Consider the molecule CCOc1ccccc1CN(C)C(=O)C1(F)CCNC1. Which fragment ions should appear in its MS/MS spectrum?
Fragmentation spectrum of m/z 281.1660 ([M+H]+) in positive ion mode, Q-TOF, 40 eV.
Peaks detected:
77.038	48	C6H5+
79.055	45	C6H7+
91.055	999	C7H7+
105.071	40
107.050	228	C7H7O+
107.086	154
117.070	88	C9H9+
135.081	410
CCS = 162.1
